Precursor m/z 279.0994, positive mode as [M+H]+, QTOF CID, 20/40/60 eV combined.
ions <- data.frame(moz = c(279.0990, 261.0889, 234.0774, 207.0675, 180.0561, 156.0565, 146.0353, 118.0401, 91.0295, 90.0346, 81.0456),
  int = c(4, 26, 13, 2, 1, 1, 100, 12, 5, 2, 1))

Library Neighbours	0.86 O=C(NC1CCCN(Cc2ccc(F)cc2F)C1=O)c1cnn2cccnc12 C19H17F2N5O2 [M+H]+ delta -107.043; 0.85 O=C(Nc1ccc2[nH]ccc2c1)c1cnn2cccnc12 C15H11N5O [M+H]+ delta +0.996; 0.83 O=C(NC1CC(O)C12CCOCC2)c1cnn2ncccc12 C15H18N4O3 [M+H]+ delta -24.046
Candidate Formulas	C12H19ClO5 (+0.1 ppm), C14H10N6O (+1.9 ppm), C8H17F3N2O3S (+3.3 ppm), C14H18N2S2 (+3.5 ppm), C10H18ClF3O3 (+8.9 ppm); 34 CHNOPSFCl formulas within 10 ppm
Formula	C14H10N6O
Smiles	O=C(Nc1cccc2cn[nH]c12)c1cnn2cccnc12
